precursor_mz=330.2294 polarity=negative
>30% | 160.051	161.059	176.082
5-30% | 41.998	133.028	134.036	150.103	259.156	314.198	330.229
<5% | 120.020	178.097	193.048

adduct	[M-H]-
neutral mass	331.2372
formula	C18H29N5O
fragments	176.082 C9H10N3O-; 161.059 C8H7N3O-; 160.051 C8H6N3O-; 150.103 C8H12N3-; 41.998 CNO-
groups	tertiary amine, urea, piperidine, pyrrolidine, pyrimidine
smiles	C1CCN(C2CCCN(C(=O)Nc3cnc(C(C)(C)C)nc3)C2)C1
instrument	Orbitrap ID-X
collision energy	NCE 60%
